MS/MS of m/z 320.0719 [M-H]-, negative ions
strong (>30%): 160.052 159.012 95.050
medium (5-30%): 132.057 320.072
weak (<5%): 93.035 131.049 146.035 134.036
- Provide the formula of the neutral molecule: C14H15N3O4S
- Structure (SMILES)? C1(=O)Nc2cccnc2N(S(=O)(=O)c2cc(C)oc2C)C1C
- Instrument: Bruker timsTOF Pro 2
- Collision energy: 20/40/60 eV combined
- Collision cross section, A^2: 165.8
